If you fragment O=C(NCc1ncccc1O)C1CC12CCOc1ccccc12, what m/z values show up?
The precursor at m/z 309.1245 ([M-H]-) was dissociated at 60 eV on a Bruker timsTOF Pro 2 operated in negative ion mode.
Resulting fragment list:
| m/e | height | label |
| :--- | :--- | :--- |
| 159.0809 | 1.000 | C11H11O- |
| 158.0400 | 0.037 |  |
| 157.0662 | 0.035 | C11H9O- |
| 157.0622 | 0.194 |  |
| 143.0500 | 0.139 | C10H7O- |
| 133.0659 | 0.047 | C9H9O- |
| 131.0506 | 0.271 | C9H7O- |
| 130.0408 | 0.058 | C9H6O- |
| 123.0569 | 0.171 | C6H7N2O- |
| 115.0570 | 0.168 | C9H7- |
| 107.0367 | 0.405 | C6H5NO- |
| 94.0310 | 0.067 | C5H4NO- |
